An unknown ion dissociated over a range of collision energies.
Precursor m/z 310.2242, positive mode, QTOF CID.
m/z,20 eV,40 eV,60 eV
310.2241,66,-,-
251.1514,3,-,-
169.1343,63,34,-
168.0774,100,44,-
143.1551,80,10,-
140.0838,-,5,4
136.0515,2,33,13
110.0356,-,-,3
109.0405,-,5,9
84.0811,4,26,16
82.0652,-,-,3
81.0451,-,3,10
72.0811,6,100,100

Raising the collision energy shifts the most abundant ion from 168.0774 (C7H10N3O2+) to 72.0811 (C4H10N+).
Adduct: [M+H]+
Fragments: 169.1343 C9H17N2O+, 168.0774 C7H10N3O2+, 143.1551 C8H19N2+, 136.0515 C6H6N3O+, 84.0811 C5H10N+, 81.0451 C4H5N2+, 72.0811 C4H10N+
Formula: C15H27N5O2
Smiles: CCN(C)CC1CCN(C(=O)Nc2cnn(CCOC)c2)C1
